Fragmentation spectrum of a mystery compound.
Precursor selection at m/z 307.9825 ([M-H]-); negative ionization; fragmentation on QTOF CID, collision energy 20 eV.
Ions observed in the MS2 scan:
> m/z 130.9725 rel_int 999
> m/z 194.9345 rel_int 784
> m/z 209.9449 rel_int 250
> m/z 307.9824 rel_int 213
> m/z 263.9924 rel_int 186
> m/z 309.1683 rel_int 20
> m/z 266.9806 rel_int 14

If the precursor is [M-H]-, then M = 307.9825 + 1.0073 = 308.9898 Da.
The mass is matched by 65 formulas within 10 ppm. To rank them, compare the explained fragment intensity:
C10H12ClNO4S2 +0.5 ppm, 99%
C7H8Cl2F3N3O3 +1.0 ppm, 99%
C9H12NO5PS2 +1.1 ppm, 99%
C7H8Cl2F3N3O3 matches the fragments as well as C10H12ClNO4S2; still, the formula is C10H12ClNO4S2 (+0.5 ppm, RDBE 5).
Can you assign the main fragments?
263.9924 C9H11ClNO2S2-, loss of carbon dioxide (CO2)
209.9449 C5H5ClNO2S2-, loss of C5H6O2
194.9345 C5H4ClO2S2-, loss of C5H7NO2
130.9725 C5H4ClS-, loss of C5H7NO4S
Interpreted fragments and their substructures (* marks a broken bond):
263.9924 *C1CC(NS(=O)(=O)c2cc(C)c(Cl)s2)C1
209.9449 *NS(=O)(=O)c1cc(C)c(Cl)s1
194.9345 *S(=O)(=O)c1cc(C)c(Cl)s1
130.9725 *c1cc(C)c(Cl)s1
Identified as 3-(5-chloro-4-methylthiophene-2-sulfonamido)cyclobutane-1-carboxylic acid (C10H12ClNO4S2); SMILES: Cc1cc(S(=O)(=O)NC2CC(C(=O)O)C2)sc1Cl
The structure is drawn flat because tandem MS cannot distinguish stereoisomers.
